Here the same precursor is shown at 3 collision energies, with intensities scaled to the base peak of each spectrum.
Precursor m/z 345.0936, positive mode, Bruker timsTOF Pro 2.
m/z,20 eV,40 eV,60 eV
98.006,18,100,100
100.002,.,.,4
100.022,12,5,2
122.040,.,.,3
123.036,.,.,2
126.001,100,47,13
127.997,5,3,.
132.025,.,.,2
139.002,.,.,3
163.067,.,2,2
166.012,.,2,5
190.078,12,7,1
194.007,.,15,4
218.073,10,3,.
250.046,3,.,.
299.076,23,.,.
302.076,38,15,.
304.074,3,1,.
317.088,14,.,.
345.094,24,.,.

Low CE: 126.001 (C5H4NOS+) most intense. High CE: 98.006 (C4H4NS+) most intense.
ADDUCT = [M+H]+
FORMULA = C15H13FN6OS
SMILES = Cc1ncc(C(=O)Nc2cc(-n3nnnc3C3CC3)ccc2F)s1
